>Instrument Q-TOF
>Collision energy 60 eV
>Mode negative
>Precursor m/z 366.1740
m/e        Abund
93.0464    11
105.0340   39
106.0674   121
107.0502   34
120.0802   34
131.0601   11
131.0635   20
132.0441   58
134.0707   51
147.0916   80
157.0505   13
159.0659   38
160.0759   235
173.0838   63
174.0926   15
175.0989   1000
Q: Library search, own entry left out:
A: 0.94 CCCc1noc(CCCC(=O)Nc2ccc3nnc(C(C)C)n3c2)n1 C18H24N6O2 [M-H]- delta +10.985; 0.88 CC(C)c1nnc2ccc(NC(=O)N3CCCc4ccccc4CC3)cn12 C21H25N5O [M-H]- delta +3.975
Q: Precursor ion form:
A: [M-H]-
Q: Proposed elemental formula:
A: C20H22FN5O
Q: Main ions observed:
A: 175.0989 C9H11N4-; 173.0838 C9H9N4-; 160.0759 C10H10NO-; 159.0659 C8H7N4-
Q: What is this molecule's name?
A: 1-[3-(propan-2-yl)-[1,2,4]triazolo[4,3-a]pyridin-6-yl]-3-[(1r,3r)-3-(3-fluorophenyl)cyclobutyl]urea
Q: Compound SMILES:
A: CC(C)c1nnc2ccc(NC(=O)NC3CC(c4cccc(F)c4)C3)cn12
